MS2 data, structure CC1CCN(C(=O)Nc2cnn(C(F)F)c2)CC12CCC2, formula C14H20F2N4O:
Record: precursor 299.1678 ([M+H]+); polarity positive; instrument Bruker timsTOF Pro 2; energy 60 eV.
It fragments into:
[67.054,27];
[77.039,28];
[79.054,68];
[81.070,100];
[91.054,11];
[93.070,18];
[95.086,26];
[96.081,14];
[98.060,12];
[110.035,19];
[110.097,14];
[122.097,13]
Ion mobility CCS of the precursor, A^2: 170.9
